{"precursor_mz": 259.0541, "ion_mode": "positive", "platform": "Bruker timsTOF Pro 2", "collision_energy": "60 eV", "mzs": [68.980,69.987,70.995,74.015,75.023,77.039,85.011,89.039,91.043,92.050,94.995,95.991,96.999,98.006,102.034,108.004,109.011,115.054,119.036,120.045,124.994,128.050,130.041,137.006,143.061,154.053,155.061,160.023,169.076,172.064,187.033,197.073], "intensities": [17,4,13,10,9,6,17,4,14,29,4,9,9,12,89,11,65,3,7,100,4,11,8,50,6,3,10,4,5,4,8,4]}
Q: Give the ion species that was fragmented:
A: [M+H]+
Q: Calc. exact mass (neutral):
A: 258.0463
Q: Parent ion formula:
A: C13H11N2O2S+
Q: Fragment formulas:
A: 160.023 C9H6NS+, 77.039 C6H5+, 75.023 C6H3+, 74.015 C6H2+, 68.980 C3HS+
Q: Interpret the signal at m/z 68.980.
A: C3HS+
Q: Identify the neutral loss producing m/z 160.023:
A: C4H5NO2
Q: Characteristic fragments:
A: 77.039 = phenyl
Q: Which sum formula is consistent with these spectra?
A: C13H10N2O2S
Q: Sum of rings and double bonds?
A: 10
Q: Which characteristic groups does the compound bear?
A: phenol; benzene ring; thiazole
Q: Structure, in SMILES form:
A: Cc1oncc1-c1csc(-c2ccccc2O)n1
Q: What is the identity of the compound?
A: 2-[4-(5-methyl-1,2-oxazol-4-yl)-1,3-thiazol-2-yl]phenol
